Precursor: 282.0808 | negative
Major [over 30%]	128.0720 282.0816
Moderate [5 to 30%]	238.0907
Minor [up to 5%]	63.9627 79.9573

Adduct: [M-H]-. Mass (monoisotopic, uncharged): 283.0878. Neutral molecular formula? C13H17NO4S. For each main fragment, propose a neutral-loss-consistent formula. 238.0907 C12H16NO2S-; 128.0720 C6H10NO2-; 63.9627 O2S-. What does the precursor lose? CO2 (carbon dioxide) to 238.0907. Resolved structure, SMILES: O=C(O)C1CCN(S(=O)(=O)Cc2ccccc2)CC1. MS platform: Bruker timsTOF Pro 2. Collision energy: 20/40/60 eV combined. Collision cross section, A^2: 163.3.
